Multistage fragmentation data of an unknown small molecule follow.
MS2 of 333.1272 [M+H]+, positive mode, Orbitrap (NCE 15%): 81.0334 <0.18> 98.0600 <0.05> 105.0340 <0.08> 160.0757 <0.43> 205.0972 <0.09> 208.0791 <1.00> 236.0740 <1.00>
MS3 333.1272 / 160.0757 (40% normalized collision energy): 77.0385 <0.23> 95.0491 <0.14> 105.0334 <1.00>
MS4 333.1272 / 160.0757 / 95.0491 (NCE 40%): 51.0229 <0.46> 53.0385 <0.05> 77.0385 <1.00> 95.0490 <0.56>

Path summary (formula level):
C17H21N2O3S+, minus C7H11NO2S gives C10H10NO+
{"formula": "C17H20N2O3S", "smiles": "CSCCC(NC(=O)c1ccccc1)C(=O)NCc1ccco1", "name": "N-[1-{[(2-furylmethyl)amino]carbonyl}-3-(methylsulfanyl)propyl]benzamide"}
